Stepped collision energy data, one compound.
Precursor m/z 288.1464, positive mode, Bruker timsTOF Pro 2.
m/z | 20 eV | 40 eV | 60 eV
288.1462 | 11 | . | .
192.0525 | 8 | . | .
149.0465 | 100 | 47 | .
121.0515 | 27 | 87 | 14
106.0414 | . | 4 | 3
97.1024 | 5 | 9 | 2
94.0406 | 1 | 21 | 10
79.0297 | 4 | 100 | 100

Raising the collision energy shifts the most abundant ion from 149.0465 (C6H5N4O+) to 79.0297 (C4H3N2+).
1. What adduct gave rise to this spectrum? [M+H]+
2. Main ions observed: 149.0465 C6H5N4O+; 121.0515 C5H5N4+; 79.0297 C4H3N2+
3. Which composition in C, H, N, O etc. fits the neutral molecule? C14H17N5O2
4. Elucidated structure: CC1(CNC(=O)c2nc(-c3cnccn3)no2)CCCC1
